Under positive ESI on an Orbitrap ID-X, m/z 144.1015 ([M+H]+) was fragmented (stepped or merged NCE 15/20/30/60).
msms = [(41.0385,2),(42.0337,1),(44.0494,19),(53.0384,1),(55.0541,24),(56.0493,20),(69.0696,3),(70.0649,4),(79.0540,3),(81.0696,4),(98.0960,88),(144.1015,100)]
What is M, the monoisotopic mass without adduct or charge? 143.0946. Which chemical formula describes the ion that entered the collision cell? C7H14NO2+. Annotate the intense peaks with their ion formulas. 98.0960 C6H12N+; 81.0696 C6H9+; 56.0493 C3H6N+; 55.0541 C4H7+; 44.0494 C2H6N+. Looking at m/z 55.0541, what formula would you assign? C4H7+. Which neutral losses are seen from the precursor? CH2O2 (formic acid (or H2O + CO)) to 98.0960, C4H8O2 (C4H8O2) to 56.0493. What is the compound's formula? C7H13NO2. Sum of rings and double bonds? 2. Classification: Organic acids and derivatives > Carboxylic acids and derivatives. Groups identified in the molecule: carboxylic acid, secondary amine. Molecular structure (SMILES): O=C(O)C1CCCCCN1. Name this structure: azepane-2-carboxylic acid.
